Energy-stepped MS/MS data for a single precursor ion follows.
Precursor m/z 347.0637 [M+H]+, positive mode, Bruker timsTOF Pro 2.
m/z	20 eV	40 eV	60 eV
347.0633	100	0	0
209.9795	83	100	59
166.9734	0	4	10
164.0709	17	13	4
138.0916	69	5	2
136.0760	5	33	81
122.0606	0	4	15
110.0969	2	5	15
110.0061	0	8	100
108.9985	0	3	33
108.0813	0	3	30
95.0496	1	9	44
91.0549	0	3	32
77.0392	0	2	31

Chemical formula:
C15H14N4O2S2
Structure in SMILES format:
O=C(Nc1nnc(-c2ccsc2)s1)N1CCCc2occc2C1
